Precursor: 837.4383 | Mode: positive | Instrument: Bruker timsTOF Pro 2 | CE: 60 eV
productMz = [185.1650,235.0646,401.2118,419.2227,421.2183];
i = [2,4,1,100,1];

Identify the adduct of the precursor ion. [2M+H]+
Deduce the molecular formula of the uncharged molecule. C20H30N6O2S
SMILES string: CSc1nc2nc(C)c(CC(=O)N3CCCC(CN4CCOCC4)C3)c(C)n2n1
